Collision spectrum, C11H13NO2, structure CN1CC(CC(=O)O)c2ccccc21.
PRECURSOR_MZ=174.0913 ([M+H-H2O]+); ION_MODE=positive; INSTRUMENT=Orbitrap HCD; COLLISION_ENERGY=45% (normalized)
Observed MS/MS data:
97.0073 44 C8H+
130.0645 40 C9H8N+
132.0802 63 C9H10N+
144.0802 100 C10H10N+
